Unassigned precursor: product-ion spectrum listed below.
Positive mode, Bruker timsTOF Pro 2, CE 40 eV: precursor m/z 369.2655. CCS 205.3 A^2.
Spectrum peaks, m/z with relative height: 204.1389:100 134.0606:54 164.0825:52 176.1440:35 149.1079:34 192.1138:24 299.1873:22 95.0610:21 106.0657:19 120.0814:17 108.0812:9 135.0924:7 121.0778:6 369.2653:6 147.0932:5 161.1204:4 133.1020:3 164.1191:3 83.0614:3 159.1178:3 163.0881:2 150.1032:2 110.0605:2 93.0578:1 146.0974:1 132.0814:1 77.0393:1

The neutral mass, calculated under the [M+H]+ assumption, is 369.2655 - 1.0073 = 368.2582 Da.
Searched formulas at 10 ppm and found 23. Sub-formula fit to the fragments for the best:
C19H33FN4O2 -1.4 ppm, 95%
C22H32N4O +1.7 ppm, 99%
C20H37N2O2P -2.8 ppm, 76%
C19H36N4OS -7.5 ppm, 93%
Result: C22H32N4O explains the most MS/MS signal at +1.7 ppm, RDBE 9.
Explaining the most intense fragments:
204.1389 C13H18NO+, loss of C9H15N3
176.1440 C12H18N+, loss of C10H15N3O
164.0825 C8H10N3O+, loss of C14H23N
149.1079 C9H13N2+, loss of C13H20N2O
134.0606 C8H8NO+, loss of C14H25N3
Observed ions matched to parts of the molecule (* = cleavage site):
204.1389 *C(=O)c1cccc(NCC(C)(C)C)c1C
176.1440 *c1cccc(NCC(C)(C)C)c1C
149.1079 *CCC(CC*)c1c[nH]nc1C
134.0606 *Nc1cccc(C(*)=O)c1C
Identified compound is N-(2,2-dimethylpropyl)-2-methyl-3-[4-(3-methyl-1H-pyrazol-4-yl)piperidine-1-carbonyl]aniline; C22H32N4O; Cc1n[nH]cc1C1CCN(C(=O)c2cccc(NCC(C)(C)C)c2C)CC1
